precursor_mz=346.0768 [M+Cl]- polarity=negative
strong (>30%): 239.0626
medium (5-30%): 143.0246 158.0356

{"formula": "C17H14FN3O2", "fragments": "158.0356 C8H4N3O-, 143.0246 C8H3N2O-", "smiles": "CCc1nnc(-c2ccc(NC(=O)c3ccc(F)cc3)cc2)o1", "instrument": "Orbitrap ID-X", "collision_energy": "NCE 60"}
